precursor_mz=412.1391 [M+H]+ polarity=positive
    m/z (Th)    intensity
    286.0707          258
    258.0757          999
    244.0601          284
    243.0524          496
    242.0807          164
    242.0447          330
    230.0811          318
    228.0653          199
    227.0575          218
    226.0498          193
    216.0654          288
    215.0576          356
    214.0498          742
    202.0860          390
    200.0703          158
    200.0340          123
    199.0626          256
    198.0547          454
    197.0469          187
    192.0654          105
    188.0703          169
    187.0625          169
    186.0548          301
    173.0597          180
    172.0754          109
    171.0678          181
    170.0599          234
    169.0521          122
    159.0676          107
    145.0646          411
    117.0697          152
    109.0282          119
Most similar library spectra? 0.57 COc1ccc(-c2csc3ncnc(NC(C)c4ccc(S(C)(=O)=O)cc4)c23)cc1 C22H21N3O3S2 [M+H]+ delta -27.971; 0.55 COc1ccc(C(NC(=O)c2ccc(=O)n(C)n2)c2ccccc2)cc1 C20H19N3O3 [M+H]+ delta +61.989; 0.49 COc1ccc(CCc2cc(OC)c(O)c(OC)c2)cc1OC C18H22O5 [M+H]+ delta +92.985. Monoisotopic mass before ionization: 411.1318. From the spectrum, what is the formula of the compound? C22H21NO7. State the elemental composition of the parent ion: C22H22NO7+. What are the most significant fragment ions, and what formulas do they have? 258.0757 C14H12NO4+, 243.0524 C13H9NO4+, 214.0498 C12H8NO3+, 198.0547 C12H8NO2+, 145.0646 C10H9O+. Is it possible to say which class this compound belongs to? Benzene and substituted derivatives / Anilides. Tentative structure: COC(=O)c1cc(OC)c(OC)cc1NC(=O)c1ccoc1COc1ccccc1. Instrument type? Orbitrap ID-X. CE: NCE 60.
